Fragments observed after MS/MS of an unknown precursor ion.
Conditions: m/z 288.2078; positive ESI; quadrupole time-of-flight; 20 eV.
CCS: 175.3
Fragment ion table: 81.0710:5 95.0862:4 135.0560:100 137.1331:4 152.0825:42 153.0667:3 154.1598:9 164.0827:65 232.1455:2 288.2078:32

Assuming [M+H]+, subtracting the adduct gives 288.2078 - 1.0073 = 287.2005 Da for the neutral.
There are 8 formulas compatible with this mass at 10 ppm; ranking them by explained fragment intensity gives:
C17H25N3O +2.7 ppm, 97%
C14H26FN3O2 -1.3 ppm, 7%
C15H30NO2P -3.1 ppm, 7%
C16H30ClNO -3.7 ppm, 7%
C10H22FN9 +8.0 ppm, 7%
Note: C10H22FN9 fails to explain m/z 135.0560, but C17H25N3O accounts for it as C7H7N2O+.
The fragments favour C17H25N3O (+2.7 ppm; RDBE 7).
Product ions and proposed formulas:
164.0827 C8H10N3O+, loss of C9H16
154.1598 C10H20N+, loss of C7H6N2O
152.0825 C7H10N3O+, loss of C10H16
137.1331 C10H17+, loss of C7H9N3O
135.0560 C7H7N2O+, loss of C10H19N
95.0862 C7H11+, loss of C10H15N3O
81.0710 C6H9+, loss of C11H17N3O
Q: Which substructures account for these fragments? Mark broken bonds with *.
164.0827 *CN(*)C(=O)c1c[nH]c(C2CC2)n1
154.1598 *N1CC2(CCCC2)C1C(C)C
152.0825 *N(*)C(=O)c1c[nH]c(C2CC2)n1
137.1331 *CC1(C(*)C(C)C)CCCC1
The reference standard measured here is 2-(2-cyclopropyl-1H-imidazole-4-carbonyl)-1-(propan-2-yl)-2-azaspiro[3.4]octane, C17H25N3O, CC(C)C1N(C(=O)c2c[nH]c(C3CC3)n2)CC12CCCC2.
